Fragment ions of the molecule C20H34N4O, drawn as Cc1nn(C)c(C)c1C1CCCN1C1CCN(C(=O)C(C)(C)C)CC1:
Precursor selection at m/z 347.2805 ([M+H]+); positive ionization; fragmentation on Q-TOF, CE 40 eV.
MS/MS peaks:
ABUNDANT (> 30 %): 163.1237, 165.1392 | LESS ABUNDANT (5–30 %): 110.0965, 123.0920, 148.0996, 220.1816 | LOW ABUNDANCE (≤ 5 %): 122.0970, 137.1077, 147.0921, 161.1075, 246.1963
CCS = 186.5
